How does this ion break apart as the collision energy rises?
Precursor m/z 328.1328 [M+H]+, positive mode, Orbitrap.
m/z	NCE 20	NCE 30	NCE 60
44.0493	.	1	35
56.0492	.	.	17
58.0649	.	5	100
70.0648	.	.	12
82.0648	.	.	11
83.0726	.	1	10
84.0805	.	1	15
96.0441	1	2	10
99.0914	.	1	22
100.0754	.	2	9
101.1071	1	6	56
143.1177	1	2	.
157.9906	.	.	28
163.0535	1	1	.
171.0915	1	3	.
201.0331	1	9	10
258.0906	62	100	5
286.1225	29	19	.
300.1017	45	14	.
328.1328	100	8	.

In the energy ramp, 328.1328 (C14H22N3O4S+) starts as the base peak and 58.0649 (C3H8N+) ends as it.
Interpreted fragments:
300.1017 C12H18N3O4S+, 286.1225 C12H20N3O3S+, 258.0906 C10H16N3O3S+, 157.9906 C5H4NO3S+, 101.1071 C5H13N2+, 99.0914 C5H11N2+, 96.0441 C5H6NO+, 84.0805 C5H10N+
Suggest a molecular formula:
C14H21N3O4S
Resolved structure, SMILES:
CCOc1ccncc1S(=O)(=O)N1CCCN(C(C)=O)CC1
